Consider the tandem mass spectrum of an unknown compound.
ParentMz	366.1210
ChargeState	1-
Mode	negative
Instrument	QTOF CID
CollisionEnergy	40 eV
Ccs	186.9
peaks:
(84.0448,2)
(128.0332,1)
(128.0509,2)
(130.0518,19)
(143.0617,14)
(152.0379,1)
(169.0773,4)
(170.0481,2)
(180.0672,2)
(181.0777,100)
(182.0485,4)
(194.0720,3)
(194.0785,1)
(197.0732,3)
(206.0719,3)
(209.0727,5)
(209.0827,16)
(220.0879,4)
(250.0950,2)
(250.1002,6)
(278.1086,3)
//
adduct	[M-H]-
formula	C18H17N5O4
groups	carboxylic acid, amide, benzene ring, pyridine, morpholine
smiles	Cc1c(C(=O)N2CCOC(C(=O)O)C2)nnn1-c1cccc2cccnc12
